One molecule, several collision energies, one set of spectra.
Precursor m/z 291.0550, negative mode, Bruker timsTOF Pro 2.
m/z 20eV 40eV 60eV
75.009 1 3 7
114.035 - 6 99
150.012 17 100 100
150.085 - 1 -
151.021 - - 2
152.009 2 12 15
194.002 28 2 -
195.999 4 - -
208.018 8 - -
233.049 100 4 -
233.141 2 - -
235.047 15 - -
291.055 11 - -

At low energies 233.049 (C12H10ClN2O-) dominates the spectrum; 150.012 (C8H5ClN-) does so at high energies.
State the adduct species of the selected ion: [M-H]-
Annotate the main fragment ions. 233.049 C12H10ClN2O-; 194.002 C9H5ClNO2-; 150.012 C8H5ClN-; 114.035 C8H4N-
Elemental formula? C14H13ClN2O3
Structure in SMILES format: O=C(COC(=O)c1cc2cc(Cl)ccc2[nH]1)NC1CC1
